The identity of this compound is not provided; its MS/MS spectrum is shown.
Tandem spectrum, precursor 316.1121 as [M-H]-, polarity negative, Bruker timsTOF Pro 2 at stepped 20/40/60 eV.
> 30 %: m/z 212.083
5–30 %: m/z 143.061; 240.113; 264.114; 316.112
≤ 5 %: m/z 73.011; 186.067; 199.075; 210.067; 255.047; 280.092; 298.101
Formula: C16H19N3O2S
Smiles: CC1CN(C(=O)c2cc(-c3ccccc3)[nH]n2)CCS(=O)C1
